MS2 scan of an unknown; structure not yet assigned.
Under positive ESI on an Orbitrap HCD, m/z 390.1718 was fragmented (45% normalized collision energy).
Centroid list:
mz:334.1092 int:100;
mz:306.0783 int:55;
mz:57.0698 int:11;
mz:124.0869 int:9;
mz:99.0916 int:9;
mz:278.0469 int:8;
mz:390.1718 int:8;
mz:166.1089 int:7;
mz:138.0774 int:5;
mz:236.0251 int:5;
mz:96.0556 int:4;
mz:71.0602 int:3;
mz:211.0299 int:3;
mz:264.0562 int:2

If [M+H]+ is correct, the neutral compound is 390.1718 - 1.0073 = 389.1645 Da.
Of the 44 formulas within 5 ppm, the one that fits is C14H21F6N5O (-1.3 ppm, RDBE 4).
Peak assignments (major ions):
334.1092 C10H14F6N5O+, loss of C4H8
306.0783 C8H10F6N5O+, loss of C6H12
166.1089 C7H12N5+, loss of C7H10F6O
57.0698 C4H9+, loss of C10H13F6N5O; butyl cation
Fragment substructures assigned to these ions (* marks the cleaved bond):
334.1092 *Nc1nc(OC(C(F)(F)F)C(F)(F)F)nc(N(CC)CC)n1
166.1089 *Nc1nc(*)nc(N(CC)CC)n1
57.0698 *C(C)CC
We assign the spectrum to N~2~-(sec-butyl)-N~4~,N~4~-diethyl-6-[2,2,2-trifluoro-1-(trifluoromethyl)ethoxy]-1,3,5-triazine-2,4-diamine, formula C14H21F6N5O, SMILES CCC(C)Nc1nc(OC(C(F)(F)F)C(F)(F)F)nc(N(CC)CC)n1.
Configuration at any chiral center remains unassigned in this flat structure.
